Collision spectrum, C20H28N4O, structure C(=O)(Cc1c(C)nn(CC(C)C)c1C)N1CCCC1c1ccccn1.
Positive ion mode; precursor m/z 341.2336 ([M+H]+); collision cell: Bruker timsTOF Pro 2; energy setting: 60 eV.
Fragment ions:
strong (>30%): 109.076
medium (5-30%): 68.050 80.050 117.058 120.081 132.081 137.071 165.139
weak (<5%): 70.066 130.065 149.108
